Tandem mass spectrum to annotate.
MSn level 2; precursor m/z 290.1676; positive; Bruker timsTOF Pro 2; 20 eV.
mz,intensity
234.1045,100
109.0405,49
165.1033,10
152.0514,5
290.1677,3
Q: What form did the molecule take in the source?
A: [M+H]+
Q: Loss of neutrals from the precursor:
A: C4H8 (butene) to 234.1045
Q: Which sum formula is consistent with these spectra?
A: C16H20FN3O
Q: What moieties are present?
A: amide; benzene ring; pyrazole; aryl fluoride
Q: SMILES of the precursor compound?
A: Cc1cc(C(=O)N(C)c2ccccc2F)nn1C(C)(C)C
